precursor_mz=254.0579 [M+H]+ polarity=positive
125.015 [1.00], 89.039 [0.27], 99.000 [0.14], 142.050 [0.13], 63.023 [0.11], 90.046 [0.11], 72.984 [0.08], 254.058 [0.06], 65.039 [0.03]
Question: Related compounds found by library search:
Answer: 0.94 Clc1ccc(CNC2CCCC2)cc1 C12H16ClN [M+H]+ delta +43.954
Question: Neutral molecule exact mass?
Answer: 253.0506
Question: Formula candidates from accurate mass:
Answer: C12H12ClNO3 (+0.2 ppm), C10H14ClF2NS (+1.1 ppm), C7H9F2N3O5 (-1.6 ppm), C8H10F3N3OS (+3.8 ppm), C9H13ClFNO4 (-4.3 ppm); 13 CHNOPSFCl formulas within 5 ppm
Question: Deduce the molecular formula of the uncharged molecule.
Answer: C12H12ClNO3
Question: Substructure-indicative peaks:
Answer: 125.015 = chlorobenzyl
Question: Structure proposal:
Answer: O=C(O)C1CC(=O)N(Cc2ccc(Cl)cc2)C1
Question: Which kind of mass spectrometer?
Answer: Orbitrap ID-X, MSn scans merged into one pseudo-MS2
Question: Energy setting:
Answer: merged NCE 20/30/40/60
